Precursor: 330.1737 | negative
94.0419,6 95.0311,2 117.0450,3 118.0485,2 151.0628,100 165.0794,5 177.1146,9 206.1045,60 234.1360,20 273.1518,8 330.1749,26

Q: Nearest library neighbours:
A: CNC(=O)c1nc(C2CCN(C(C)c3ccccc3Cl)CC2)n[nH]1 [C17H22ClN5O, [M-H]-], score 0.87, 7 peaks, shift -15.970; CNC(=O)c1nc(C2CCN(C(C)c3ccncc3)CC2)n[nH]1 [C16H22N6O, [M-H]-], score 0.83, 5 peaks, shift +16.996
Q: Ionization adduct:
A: [M-H]-
Q: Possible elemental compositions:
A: C17H22FN5O (+0.4 ppm), C9H24ClF2N9 (-0.5 ppm), C11H27ClFN5O3 (+7.0 ppm), C18H31Cl2N (-7.2 ppm); 26 CHNOPSFCl formulas within 10 ppm
Q: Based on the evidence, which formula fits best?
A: C17H22FN5O
Q: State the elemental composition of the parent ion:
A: C17H21FN5O-
Q: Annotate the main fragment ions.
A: 234.1360 C11H16N5O-, 206.1045 C9H12N5O-, 151.0628 C6H7N4O-
Q: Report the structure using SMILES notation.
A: CNC(=O)c1nc(C2CCN(C(C)c3ccccc3F)CC2)n[nH]1
Q: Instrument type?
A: Bruker timsTOF Pro 2
Q: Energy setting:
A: 40 eV
Q: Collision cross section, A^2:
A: 189.3
